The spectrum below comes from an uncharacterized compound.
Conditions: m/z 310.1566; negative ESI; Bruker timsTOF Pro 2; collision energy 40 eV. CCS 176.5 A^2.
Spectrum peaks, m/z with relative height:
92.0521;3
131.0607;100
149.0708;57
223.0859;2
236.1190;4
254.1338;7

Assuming [M-H]-, what neutral mass results? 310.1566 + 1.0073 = 311.1639 Da.
Accurate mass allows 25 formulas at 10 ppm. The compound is C18H21N3O2 (+1.6 ppm, 10 rings plus double bonds).
Observed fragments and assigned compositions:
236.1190 C15H14N3-, loss of C3H6O2 (methyl acetate or propionic acid)
149.0708 C8H9N2O-, loss of C10H11NO
131.0607 C8H7N2-, loss of C10H13NO2
Candidate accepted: c1cccc(C(=O)NCc2ccncc2C)c1N(C)C(=O)CC, C18H21N3O2.
